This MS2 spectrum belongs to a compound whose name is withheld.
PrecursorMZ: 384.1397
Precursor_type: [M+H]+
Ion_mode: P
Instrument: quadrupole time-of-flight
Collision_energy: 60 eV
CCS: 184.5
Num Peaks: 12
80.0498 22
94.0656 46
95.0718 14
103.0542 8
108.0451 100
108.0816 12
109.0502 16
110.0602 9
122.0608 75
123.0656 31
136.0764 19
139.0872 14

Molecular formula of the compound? C17H22FN3O4S
Can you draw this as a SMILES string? CNC(=O)C1CCS(=O)(=O)C12CN(C(=O)NCCc1cccc(F)c1)C2
